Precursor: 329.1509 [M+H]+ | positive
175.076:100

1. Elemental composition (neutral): C18H20N2O4
2. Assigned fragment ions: 175.076 C11H11O2+
3. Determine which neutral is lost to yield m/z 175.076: C7H10N2O2
4. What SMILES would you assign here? O=C1CC(N(C(=O)c2cccc(C3CCOC3)c2)C2CC2)C(=O)N1
5. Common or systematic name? N-cyclopropyl-N-(2,5-dioxopyrrolidin-3-yl)-3-(oxolan-3-yl)benzamide
6. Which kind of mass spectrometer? Bruker timsTOF Pro 2
7. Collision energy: 20 eV
8. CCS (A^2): 175.9
